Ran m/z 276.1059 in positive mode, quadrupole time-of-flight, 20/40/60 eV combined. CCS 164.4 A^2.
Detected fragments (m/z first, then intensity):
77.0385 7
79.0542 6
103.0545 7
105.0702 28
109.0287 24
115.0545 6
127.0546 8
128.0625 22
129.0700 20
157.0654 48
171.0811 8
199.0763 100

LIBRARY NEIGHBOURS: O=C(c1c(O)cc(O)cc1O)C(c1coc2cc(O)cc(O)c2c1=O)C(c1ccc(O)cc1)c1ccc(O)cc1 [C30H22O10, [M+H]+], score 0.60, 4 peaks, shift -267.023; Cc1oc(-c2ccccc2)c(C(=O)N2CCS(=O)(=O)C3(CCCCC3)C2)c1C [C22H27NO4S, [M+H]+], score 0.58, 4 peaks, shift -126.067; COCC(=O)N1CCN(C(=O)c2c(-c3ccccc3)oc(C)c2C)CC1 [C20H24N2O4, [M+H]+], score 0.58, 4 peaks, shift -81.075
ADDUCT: [M+H]+
FORMULA: C15H17NO2S
DIAGNOSTIC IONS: 77.0385 = phenyl
SMILES: CSCc1cccc(CNC(=O)c2ccoc2C)c1
